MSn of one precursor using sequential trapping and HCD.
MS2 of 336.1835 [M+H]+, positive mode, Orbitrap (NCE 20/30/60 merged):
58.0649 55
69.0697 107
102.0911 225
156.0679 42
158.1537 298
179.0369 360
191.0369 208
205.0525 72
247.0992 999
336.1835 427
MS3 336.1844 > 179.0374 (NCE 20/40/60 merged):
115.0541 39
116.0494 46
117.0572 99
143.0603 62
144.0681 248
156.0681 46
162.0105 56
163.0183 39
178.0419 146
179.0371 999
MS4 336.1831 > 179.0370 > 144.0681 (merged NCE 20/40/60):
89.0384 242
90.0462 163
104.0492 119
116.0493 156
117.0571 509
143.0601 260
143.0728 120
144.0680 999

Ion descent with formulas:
C18H27ClN3O+ -(C9H19NO)-> C9H8ClN2+ -(Cl)-> C9H8N2+
Formula	C18H26ClN3O
Name	Hydroxychloroquine
Smiles	CCN(CCO)CCCC(C)Nc1ccnc2cc(Cl)ccc12
